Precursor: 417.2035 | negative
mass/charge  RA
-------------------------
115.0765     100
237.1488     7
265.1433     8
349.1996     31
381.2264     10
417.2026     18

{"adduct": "[M+Cl]-", "candidate_formulas": "C14H31FN6O5 (+0.3 ppm), C20H29F3N4 (-0.9 ppm), C25H34OS (+2.8 ppm), C21H34O6 (-3.8 ppm), C17H38N2O3S2 (+4.5 ppm); 18 CHNOPSFCl formulas within 5 ppm", "formula": "C21H34O6", "class": "Organoheterocyclic compounds > Naphthofurans", "smiles": "CCCCCC(=O)OC1C=C2COC(O)C2(O)C2(C)C(O)CCC(C)(C)C12", "instrument": "Orbitrap ID-X", "collision_energy": "20% (normalized)"}
